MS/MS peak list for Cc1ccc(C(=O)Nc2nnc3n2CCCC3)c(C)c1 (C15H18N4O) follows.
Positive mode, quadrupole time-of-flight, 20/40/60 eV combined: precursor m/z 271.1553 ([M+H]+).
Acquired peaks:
#ProductMz  Abund  annotation
77.039  124  C6H5+
79.055  99
103.055  101  C8H7+
105.070  430  C8H9+
133.066  1000  C9H9O+
271.156  522  C15H19N4O+
